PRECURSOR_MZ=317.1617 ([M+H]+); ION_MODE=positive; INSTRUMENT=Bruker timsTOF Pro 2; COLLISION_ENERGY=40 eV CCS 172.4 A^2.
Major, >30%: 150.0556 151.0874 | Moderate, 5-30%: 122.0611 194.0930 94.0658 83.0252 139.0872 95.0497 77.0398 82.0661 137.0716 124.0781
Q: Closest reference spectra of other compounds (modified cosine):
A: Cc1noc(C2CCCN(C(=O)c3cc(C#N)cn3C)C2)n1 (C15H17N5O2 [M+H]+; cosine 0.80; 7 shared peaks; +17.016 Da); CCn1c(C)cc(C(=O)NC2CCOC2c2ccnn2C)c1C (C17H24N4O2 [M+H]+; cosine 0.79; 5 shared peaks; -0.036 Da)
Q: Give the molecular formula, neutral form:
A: C16H20N4O3
Q: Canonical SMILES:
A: Cc1noc(C2CCCN(C(=O)c3noc4c3CCCC4)C2)n1
